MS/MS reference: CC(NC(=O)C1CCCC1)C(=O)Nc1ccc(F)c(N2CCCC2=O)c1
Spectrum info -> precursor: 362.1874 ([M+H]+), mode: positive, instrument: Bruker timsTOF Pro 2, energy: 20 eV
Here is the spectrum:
140.108 59 C8H14NO+
168.103 100
195.093 100 C10H12FN2O+
